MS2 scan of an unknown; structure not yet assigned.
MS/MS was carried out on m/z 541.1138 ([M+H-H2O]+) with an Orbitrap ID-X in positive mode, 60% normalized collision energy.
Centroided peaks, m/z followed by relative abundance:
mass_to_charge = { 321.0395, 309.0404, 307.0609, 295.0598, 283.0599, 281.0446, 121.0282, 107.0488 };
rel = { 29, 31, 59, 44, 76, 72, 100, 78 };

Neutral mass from [M+H-H2O]+: 541.1138 + 17.0033 = 558.1171 Da.
399 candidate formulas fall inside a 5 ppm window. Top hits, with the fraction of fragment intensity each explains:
C31H26O6S2 0.0 ppm, 100%
C25H25F3O9S -0.1 ppm, 100%
C21H16F2N10O7 -0.1 ppm, 100%
C30H22O11 +1.6 ppm, 100%
Fragment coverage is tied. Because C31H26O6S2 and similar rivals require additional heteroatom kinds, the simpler C30H22O11 is chosen (+1.6 ppm; RDBE 20).
Annotated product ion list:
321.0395 C18H9O6+, loss of C12H12O4
309.0404 C17H9O6+, loss of C13H12O4
307.0609 C18H11O5+, loss of C12H10O5
295.0598 C17H11O5+, loss of C13H10O5
283.0599 C16H11O5+, loss of C14H10O5
281.0446 C16H9O5+, loss of C14H12O5
121.0282 C7H5O2+, loss of C23H16O8
107.0488 C7H7O+, loss of C23H14O9; hydroxybenzyl
The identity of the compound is O=C1c2c(O)cc(O)cc2OC12c1c(cc(O)c3c1OC(c1ccc(O)cc1)C(O)C3)OC2(O)c1ccc(O)cc1, formula C30H22O11.
Assigned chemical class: 2-arylbenzofuran flavonoids
